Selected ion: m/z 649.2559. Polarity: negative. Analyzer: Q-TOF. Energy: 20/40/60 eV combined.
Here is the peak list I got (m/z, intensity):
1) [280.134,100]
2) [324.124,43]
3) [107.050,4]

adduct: [2M-H]-
formula: C19H19NO4
precursor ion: C38H37N2O8-
fragments: 324.124 C19H18NO4-, 280.134 C18H18NO2-, 107.050 C7H7O-
smiles: O=C(Cc1ccc(O)cc1)N1CCC(C(=O)O)(c2ccccc2)C1
name: 1-[2-(4-hydroxyphenyl)acetyl]-3-phenylpyrrolidine-3-carboxylic acid
